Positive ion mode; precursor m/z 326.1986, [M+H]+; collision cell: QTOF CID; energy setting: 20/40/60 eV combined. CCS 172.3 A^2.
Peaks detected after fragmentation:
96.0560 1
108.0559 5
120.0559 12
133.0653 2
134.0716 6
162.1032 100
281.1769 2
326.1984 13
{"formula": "C18H23N5O", "smiles": "CN(CC1CCCN1c1cccnn1)C(C(N)=O)c1ccccc1"}
